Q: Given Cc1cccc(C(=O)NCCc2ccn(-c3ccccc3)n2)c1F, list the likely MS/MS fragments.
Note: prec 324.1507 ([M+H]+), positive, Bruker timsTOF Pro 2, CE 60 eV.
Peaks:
Mass | 77.039 | 83.029 | 89.039 | 91.054 | 109.045 | 117.058 | 118.065 | 130.065 | 137.040 | 144.081 | 171.092
Height | 0.04 | 0.30 | 0.03 | 0.07 | 1.00 | 0.03 | 0.03 | 0.02 | 0.62 | 0.03 | 0.04
